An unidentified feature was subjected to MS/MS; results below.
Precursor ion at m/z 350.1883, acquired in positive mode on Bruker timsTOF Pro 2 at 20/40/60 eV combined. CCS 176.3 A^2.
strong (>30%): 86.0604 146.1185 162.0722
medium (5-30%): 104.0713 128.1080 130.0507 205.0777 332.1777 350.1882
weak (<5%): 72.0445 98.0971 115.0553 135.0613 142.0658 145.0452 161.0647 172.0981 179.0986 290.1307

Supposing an [M+H]+ ion, M works out to 350.1883 - 1.0073 = 349.1810 Da.
Mass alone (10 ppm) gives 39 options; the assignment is C18H24FN3O3, error +2.4 ppm, RDBE 8.
So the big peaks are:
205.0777 C11H10FN2O+, loss of C7H15NO2
162.0722 C10H9FN+, loss of C8H16N2O3
146.1185 C7H16NO2+, loss of C11H9FN2O
128.1080 C7H14NO+, loss of C11H11FN2O2
86.0604 C4H8NO+, loss of C14H17FN2O2
Parts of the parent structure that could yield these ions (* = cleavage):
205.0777 *C(=O)NCCc1c[nH]c2cc(F)ccc12
162.0722 *CCc1c[nH]c2cc(F)ccc12
146.1185 *N1CCOCC1CC(C)O
128.1080 *C(C)CC1COCCN1*
Identified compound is N-[2-(6-fluoro-1H-indol-3-yl)ethyl]-3-(2-hydroxypropyl)morpholine-4-carboxamide; C18H24FN3O3; CC(O)CC1COCCN1C(=O)NCCc1c[nH]c2cc(F)ccc12
